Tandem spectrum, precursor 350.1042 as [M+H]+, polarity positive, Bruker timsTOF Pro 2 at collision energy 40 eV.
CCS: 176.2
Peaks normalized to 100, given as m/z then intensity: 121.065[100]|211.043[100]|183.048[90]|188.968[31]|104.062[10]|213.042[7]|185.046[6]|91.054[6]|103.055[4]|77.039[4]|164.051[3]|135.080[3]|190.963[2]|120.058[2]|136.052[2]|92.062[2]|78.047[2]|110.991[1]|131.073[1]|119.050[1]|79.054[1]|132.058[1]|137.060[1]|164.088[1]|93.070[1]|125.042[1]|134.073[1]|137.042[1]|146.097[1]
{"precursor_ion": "C15H19F3NO3S+", "formula": "C15H18F3NO3S", "groups": "amide, benzene ring, trifluoromethyl", "smiles": "Cc1cc(S(C)(=O)=O)cc(C(=O)N(CC(F)(F)F)C2CC2)c1C"}
